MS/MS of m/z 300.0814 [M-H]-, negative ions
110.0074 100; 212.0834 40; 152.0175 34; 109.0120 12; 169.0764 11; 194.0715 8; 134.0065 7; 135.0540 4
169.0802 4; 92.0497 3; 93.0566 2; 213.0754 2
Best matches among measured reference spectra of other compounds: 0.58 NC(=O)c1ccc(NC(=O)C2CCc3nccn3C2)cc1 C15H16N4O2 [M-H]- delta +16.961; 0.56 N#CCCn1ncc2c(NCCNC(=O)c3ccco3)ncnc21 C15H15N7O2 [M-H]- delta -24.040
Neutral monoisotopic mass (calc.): 301.0885
Formulas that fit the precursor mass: C15H15N3O2S (+0.6 ppm), C12H16FN3O3S (-3.2 ppm), C10H16ClN7S (+3.4 ppm), C14H20ClNO2S (-5.5 ppm), C11H11N9S (+9.5 ppm); 44 CHNOPSFCl formulas within 10 ppm
Give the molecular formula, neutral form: C15H15N3O2S
Which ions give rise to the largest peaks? 152.0175 C7H6NOS-, 110.0074 C5H4NS-, 109.0120 C6H5S-
Suggested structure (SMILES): CC(Sc1ccccn1)C(=O)Nc1ccc(C(N)=O)cc1
Instrument: Bruker timsTOF Pro 2
Collision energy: 40 eV
Collision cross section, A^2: 174.5
